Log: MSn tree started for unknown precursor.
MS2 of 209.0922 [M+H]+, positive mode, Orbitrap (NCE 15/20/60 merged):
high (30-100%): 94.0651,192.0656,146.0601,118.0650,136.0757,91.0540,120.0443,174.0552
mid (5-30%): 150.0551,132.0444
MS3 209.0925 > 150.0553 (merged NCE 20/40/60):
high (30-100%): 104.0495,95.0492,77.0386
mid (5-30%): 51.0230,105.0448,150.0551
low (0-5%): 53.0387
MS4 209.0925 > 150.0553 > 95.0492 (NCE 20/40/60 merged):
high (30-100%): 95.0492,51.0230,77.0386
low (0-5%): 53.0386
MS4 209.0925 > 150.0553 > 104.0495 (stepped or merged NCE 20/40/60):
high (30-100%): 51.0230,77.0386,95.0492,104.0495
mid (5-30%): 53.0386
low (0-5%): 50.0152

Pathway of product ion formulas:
C10H13N2O3+ -(C2H5NO)-> C8H8NO2+ -(C2HNO)-> C6H7O+
C10H13N2O3+ -(C2H5NO)-> C8H8NO2+ -(CH2O2)-> C7H6N+
{"formula": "C10H12N2O3", "class": "Carbonyl compounds", "np_class": "Amino acids and Peptides; Small peptides", "smiles": "Nc1ccccc1C(=O)CC(N)C(=O)O", "reported_from": "Homo sapiens"}
